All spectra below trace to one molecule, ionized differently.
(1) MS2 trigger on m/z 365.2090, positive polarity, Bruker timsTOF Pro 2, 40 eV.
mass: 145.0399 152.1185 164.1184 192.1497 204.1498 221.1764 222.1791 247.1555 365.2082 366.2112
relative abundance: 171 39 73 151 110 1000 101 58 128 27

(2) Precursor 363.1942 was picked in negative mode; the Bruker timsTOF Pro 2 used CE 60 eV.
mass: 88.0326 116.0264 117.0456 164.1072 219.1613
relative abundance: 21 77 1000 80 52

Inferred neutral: 364.2017 from 365.2090 as [M+H]+, 364.2015 from 363.1942 as [M-H]-
Question: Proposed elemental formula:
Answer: C20H24N6O
Question: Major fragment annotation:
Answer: from the [M+H]+ precursor, 221.1764 C12H21N4+; 204.1498 C12H18N3+; 192.1497 C11H18N3+; 164.1184 C9H14N3+; 145.0399 C8H5N2O+
Question: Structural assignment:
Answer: O=C(c1n[nH]c2ccccc12)N1CCCC(c2nnc3n2CCCCC3)C1
